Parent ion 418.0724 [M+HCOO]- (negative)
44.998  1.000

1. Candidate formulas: C25H11NO3 (+0.8 ppm), C9H17ClFN7O4S (+1.8 ppm), C19H17Cl2N3O (-1.8 ppm); 71 CHNOPSFCl formulas within 5 ppm
2. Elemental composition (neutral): C19H17Cl2N3O
3. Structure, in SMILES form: CN1CC(c2nc3ccccc3n2Cc2ccc(Cl)c(Cl)c2)CC1=O
4. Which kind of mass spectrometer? Orbitrap ID-X
5. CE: 60% (normalized)
